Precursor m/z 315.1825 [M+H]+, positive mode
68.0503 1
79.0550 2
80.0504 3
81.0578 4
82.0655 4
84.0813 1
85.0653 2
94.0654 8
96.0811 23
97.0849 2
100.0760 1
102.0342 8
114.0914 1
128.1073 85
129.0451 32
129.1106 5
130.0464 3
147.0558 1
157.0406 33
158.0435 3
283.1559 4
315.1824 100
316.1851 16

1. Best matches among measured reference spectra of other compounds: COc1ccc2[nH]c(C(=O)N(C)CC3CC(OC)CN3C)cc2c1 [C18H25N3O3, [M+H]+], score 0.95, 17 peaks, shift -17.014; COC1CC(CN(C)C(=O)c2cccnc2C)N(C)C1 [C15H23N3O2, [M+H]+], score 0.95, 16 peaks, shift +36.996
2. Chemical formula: C17H22N4O2
3. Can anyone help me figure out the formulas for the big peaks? 157.0406 C9H5N2O+, 129.0451 C8H5N2+, 128.1073 C7H14NO+
4. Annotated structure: C(C1CC(OC)CN1C)N(C)C(=O)c1cccc2nccnc12
5. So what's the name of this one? N-{[(2S,4S)-4-methoxy-1-methylpyrrolidin-2-yl]methyl}-N-methylquinoxaline-5-carboxamide
6. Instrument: Bruker timsTOF Pro 2
7. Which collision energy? stepped 20/40/60 eV
8. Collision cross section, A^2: 171.1
